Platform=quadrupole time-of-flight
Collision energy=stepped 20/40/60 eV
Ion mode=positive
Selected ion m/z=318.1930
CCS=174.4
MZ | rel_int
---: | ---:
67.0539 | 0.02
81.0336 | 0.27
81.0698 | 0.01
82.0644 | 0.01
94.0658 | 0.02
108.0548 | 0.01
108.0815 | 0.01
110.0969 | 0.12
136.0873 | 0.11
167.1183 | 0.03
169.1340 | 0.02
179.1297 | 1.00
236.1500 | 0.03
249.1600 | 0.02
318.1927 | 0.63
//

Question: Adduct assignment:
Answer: [M+H]+
Question: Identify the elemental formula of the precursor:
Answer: C16H24N5O2+
Question: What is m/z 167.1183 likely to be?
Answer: C9H15N2O+
Question: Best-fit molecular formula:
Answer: C16H23N5O2
Question: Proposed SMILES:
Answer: c1coc(CN(C)C(=O)CN2CCCC(Cn3cncn3)C2)c1
